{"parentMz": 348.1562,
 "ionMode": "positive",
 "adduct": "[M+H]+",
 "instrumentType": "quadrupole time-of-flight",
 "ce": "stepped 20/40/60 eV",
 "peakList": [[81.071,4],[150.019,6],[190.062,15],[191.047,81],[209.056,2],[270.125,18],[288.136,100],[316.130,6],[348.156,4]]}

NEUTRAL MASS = 347.1481
PRECURSOR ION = C17H22N3O5+
FRAGMENTS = 316.130 C16H18N3O4+; 288.136 C15H18N3O3+; 270.125 C15H16N3O2+; 191.047 C9H7N2O3+; 190.062 C9H8N3O2+
NEUTRAL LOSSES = CH4O (methanol) to 316.130
FORMULA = C17H21N3O5
RDBE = 9
GROUPS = ester; amide; methoxy; furan; pyrimidine
SMILES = COC(=O)C1(NC(=O)c2c(C)oc3ncn(C)c(=O)c23)CCCCC1
